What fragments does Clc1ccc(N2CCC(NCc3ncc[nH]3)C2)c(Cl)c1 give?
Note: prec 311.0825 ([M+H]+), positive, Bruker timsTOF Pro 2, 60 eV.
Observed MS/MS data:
MAJOR [>30%] at m/z 81.0455 [C4H5N2+] 144.9613 [C6H3Cl2+] 171.9722 [C7H4Cl2N+] 173.9876 [C7H6Cl2N+] 177.0352 [C10H8ClN+].
MODERATE [5-30%] at m/z 151.0191 [C8H6ClN+] 164.0268 [C9H7ClN+] 172.9697.
Ion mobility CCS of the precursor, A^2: 167.0
